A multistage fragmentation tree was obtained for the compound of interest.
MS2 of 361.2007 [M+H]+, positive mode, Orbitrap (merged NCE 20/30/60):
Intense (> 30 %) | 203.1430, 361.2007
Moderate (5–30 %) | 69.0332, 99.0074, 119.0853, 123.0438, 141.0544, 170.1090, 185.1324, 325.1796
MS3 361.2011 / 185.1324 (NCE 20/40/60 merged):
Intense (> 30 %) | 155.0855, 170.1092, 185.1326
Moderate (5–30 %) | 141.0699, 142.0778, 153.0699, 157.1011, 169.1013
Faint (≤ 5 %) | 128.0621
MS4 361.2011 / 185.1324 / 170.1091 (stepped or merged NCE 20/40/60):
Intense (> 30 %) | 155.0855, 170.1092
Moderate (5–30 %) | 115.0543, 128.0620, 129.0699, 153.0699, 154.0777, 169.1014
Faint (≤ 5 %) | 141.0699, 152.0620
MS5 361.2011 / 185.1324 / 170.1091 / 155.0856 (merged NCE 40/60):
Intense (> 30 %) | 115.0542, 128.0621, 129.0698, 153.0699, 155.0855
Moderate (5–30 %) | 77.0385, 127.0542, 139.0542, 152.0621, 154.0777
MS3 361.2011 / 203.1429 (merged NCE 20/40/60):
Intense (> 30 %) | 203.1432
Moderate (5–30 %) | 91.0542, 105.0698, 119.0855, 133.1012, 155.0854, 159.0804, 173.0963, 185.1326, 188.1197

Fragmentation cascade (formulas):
C21H29O5+, minus C7H12O5 gives C14H17+, minus CH3 gives C13H14+, minus CH3 gives C12H11+
C21H29O5+, minus C7H10O4 gives C14H19O+
Elemental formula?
C21H28O5
Classification:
Organoheterocyclic compounds > Naphthopyrans
Structure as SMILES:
CC1CC(=O)C2=C(O1)OC1(C)CCC3C(C)(C)C4OC4C(=O)C3(C)C1C2
